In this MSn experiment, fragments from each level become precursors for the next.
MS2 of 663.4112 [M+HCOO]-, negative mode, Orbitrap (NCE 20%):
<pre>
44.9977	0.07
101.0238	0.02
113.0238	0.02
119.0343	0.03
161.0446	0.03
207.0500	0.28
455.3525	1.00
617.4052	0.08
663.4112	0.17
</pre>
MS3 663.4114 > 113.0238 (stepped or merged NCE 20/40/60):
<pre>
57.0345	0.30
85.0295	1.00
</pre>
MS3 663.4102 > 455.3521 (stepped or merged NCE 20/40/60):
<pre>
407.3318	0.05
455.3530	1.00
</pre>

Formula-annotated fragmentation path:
C37H59O10- -(C32H54O7)-> C5H5O3-
C37H59O10- -(C7H12O7)-> C30H47O3-
FORMULA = C36H58O8
CLASS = Prenol lipids
SMILES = CC1(C)CCC2(C(=O)OC3OC(CO)C(O)C(O)C3O)CCC3(C)C(=CCC4C5(C)CCC(O)C(C)(C)C5CCC43C)C2C1
REPORTED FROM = Panax japonicus, Hemsleya macrosperma, Hemsleya graciliflora and others
